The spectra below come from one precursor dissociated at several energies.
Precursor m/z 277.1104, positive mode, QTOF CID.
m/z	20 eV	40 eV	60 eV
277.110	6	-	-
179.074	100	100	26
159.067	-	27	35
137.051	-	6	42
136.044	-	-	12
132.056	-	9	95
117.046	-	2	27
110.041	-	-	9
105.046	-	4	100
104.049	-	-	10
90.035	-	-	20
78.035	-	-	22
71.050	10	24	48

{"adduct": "[M+H]+", "fragments": "179.074 C8H8FN4+; 159.067 C8H7N4+; 71.050 C4H7O+", "formula": "C13H13FN4O2", "name": "(2R)-N-[3-fluoro-2-(1H-1,2,4-triazol-3-yl)phenyl]oxolane-2-carboxamide", "smiles": "O=C(Nc1cccc(F)c1-c1nc[nH]n1)C1CCCO1"}
